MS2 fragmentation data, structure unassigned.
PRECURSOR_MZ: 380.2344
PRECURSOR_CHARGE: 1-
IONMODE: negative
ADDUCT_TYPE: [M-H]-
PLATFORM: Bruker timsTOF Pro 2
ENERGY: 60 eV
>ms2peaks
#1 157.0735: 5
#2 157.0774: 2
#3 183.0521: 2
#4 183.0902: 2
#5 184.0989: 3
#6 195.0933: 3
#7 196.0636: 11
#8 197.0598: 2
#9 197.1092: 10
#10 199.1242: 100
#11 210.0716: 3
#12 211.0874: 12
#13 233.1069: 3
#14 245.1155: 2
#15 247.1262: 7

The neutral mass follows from [M-H]- as 380.2344 + 1.0073 = 381.2417 Da.
Mass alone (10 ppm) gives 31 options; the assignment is C23H31N3O2, error +0.1 ppm, RDBE 10.
Product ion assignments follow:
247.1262 C17H15N2-, loss of C6H15NO2
211.0874 C13H11N2O-, loss of C10H19NO
199.1242 C13H15N2-, loss of C10H15NO2
197.1092 C13H13N2-, loss of C10H17NO2
196.0636 C12H8N2O-, loss of C11H22NO
Putative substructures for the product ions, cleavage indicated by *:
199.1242 *Nc1c(C(C)C)c(C)nc2ccccc12
197.1092 *Nc1c(C(C)C)c(C)nc2ccccc12
Record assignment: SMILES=Cc1nc2ccccc2c(NC(=O)C2CCN(C(=O)C(C)C)CC2)c1C(C)C; formula=C23H31N3O2
